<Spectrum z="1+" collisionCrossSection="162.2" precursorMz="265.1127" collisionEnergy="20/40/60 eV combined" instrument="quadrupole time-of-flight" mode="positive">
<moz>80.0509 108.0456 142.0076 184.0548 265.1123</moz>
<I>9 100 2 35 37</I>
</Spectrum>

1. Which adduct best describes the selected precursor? [M+H]+
2. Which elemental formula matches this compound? C12H16N4OS
3. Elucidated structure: CC(C)Cc1nnc(NC(=O)c2cccn2C)s1
